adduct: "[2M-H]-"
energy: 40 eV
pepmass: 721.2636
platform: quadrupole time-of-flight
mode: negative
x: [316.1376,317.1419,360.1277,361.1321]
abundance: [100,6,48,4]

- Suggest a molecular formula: C17H17F2N5O2
- Structure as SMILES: CC(C)n1ncc2c(C(=O)O)cc(C=Cc3cn(C)nc3C(F)F)nc21
